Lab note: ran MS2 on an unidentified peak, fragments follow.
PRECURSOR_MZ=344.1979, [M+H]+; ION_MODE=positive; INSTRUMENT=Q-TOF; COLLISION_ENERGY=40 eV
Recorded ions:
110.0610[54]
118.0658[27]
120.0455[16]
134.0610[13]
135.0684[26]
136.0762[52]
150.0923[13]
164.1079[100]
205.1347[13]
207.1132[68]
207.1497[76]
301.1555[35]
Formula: C19H25N3O3
Groups: amide, aniline nitrogen, benzene ring, piperazine
Smiles: CCOc1ccccc1N1CCN(C(=O)Cc2c(C)noc2C)CC1
